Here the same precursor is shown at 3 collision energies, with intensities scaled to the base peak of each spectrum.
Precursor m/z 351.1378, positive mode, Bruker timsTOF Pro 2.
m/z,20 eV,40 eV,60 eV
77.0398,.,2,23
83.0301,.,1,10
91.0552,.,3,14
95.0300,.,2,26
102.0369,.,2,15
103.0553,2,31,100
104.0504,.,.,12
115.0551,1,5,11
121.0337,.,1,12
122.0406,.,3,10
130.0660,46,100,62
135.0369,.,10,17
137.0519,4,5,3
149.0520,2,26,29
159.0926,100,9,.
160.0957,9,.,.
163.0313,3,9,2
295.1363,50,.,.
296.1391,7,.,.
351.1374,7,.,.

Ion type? [M+H]+. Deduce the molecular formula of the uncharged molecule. C18H15FN6O. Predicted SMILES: Fc1ccccc1-c1noc(Cn2nnnc2CCc2ccccc2)n1.
